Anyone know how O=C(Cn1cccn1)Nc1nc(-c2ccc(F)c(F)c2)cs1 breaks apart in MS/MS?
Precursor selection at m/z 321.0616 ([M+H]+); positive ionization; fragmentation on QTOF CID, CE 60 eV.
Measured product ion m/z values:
81.0448, 51
127.0358, 100
142.0472, 9
170.0005, 6
171.0085, 24
186.0184, 8
198.0186, 10
213.0303, 14
Ion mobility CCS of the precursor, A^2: 168.9
